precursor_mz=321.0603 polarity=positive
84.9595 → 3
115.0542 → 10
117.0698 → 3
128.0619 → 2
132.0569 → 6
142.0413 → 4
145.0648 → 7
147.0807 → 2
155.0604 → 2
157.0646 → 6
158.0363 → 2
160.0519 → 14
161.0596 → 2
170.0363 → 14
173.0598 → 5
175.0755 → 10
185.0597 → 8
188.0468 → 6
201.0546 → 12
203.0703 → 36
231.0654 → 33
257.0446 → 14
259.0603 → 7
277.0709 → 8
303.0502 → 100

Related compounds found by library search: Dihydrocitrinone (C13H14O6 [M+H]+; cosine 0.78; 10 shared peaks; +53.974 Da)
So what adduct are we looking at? [M+H]+
What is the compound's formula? C15H12O8
What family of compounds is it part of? Benzoic acids and derivatives
Which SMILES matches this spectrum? c1(OC)cc(O)c(C(=O)O)c(-c2c(C)cc(C(=O)O)oc2=O)c1
Assigned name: alternarian acid
Which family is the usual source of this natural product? Pleosporaceae
Which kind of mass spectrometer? Orbitrap ID-X
CE: stepped or merged NCE 20/60
